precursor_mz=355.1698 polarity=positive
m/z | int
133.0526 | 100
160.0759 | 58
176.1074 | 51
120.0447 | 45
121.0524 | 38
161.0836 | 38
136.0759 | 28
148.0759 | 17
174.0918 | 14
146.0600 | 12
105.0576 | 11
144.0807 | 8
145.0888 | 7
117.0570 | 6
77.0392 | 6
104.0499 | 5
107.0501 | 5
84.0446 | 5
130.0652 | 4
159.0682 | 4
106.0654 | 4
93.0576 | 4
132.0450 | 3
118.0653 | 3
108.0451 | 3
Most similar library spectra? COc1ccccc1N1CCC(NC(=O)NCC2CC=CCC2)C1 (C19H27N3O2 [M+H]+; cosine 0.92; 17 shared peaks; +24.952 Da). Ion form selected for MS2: [M+H]+. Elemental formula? C17H26N2O4S. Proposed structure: COc1ccccc1N1CCC(NC(=O)CS(=O)(=O)C(C)(C)C)C1. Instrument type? Bruker timsTOF Pro 2. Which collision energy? 60 eV.
